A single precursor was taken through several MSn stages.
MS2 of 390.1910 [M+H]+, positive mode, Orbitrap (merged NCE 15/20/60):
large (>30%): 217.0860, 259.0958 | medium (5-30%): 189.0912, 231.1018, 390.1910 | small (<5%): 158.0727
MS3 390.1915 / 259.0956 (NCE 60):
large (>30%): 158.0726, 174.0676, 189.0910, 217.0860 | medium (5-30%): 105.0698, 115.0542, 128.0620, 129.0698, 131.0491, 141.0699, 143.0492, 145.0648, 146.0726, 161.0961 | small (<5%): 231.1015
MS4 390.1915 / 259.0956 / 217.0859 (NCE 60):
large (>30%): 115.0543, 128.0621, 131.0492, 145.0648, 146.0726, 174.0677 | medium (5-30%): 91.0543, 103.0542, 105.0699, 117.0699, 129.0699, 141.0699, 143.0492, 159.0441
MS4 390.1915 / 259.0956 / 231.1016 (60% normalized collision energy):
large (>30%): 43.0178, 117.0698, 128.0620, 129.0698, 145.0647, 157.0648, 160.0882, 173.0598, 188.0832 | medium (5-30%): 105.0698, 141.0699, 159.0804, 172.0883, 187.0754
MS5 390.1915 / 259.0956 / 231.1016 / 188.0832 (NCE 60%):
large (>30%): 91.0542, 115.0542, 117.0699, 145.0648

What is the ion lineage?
C21H28NO6+, minus C6H13NO2 gives C15H15O4+, minus C2H2O gives C13H13O3+
C21H28NO6+, minus C6H13NO2 gives C15H15O4+, minus CO gives C14H15O3+, minus C2H3O gives C12H12O2+
- Give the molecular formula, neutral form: C21H27NO6
- Identify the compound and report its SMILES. COc1ccc2c(C)c(CCC(=O)NC(CC(C)C)C(=O)O)c(=O)oc2c1C
- Title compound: EiM07-28543
